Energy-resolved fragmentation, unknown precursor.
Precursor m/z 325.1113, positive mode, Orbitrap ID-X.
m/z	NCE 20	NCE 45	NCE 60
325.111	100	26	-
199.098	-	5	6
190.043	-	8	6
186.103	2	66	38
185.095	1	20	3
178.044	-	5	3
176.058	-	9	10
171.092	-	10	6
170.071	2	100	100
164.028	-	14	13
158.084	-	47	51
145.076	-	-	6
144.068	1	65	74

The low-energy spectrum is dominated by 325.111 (C17H17N4OS+), the high-energy spectrum by 170.071 (C10H8N3+).
Which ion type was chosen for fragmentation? [M+H]+. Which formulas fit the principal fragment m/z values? 186.103 C11H12N3+; 185.095 C11H11N3+; 170.071 C10H8N3+; 158.084 C10H10N2+; 144.068 C9H8N2+. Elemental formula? C17H16N4OS. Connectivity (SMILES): CC(=NNC(=O)Cc1cccs1)c1ccc(-n2ccnc2)cc1.
